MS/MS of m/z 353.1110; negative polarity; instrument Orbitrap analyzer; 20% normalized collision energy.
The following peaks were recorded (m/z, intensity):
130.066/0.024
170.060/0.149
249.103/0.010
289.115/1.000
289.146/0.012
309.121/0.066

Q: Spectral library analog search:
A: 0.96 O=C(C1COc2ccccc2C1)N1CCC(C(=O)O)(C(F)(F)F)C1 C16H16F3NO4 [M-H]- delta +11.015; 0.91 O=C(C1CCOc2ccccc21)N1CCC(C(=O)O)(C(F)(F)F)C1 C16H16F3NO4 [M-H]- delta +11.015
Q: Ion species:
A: [M-H]-
Q: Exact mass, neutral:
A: 354.1191
Q: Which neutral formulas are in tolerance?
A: C12H18ClF3N6O (0.0 ppm), C13H24FN2O4PS (+1.2 ppm), C17H17F3N2O3 (-2.4 ppm); 46 CHNOPSFCl formulas within 5 ppm
Q: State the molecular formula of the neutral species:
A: C17H17F3N2O3
Q: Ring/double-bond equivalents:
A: 9
Q: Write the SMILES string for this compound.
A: Cc1cc2ccccc2n1CC(=O)N1CCC(C(=O)O)(C(F)(F)F)C1
